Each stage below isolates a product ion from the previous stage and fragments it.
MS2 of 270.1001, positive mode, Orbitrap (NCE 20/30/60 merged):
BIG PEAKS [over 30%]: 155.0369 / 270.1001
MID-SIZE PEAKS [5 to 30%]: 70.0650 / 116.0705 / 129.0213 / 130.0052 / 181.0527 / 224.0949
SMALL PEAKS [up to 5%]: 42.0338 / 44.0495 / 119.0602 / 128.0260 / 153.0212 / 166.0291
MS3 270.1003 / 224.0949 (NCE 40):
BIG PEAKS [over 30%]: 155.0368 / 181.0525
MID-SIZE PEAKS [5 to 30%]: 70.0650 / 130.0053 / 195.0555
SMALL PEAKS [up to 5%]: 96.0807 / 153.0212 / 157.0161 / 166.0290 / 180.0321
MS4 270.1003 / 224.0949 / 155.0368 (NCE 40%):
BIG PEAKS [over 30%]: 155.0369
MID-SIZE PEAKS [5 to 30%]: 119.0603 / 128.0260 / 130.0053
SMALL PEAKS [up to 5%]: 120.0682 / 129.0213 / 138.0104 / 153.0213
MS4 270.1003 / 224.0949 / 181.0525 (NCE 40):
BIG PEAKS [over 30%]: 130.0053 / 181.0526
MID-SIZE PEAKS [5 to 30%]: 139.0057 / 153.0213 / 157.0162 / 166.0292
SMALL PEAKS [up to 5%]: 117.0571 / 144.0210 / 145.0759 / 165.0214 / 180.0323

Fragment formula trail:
C12H17ClN3O2+, minus CH2O2 gives C11H15ClN3+, minus C4H7N gives C7H8ClN2+
C12H17ClN3O2+, minus CH2O2 gives C11H15ClN3+, minus C2H5N gives C9H10ClN2+
1. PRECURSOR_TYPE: [M+H]+
2. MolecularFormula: C12H16ClN3O2
3. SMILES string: c1nc(N2CCN(C(C)C(=O)O)CC2)ccc1Cl
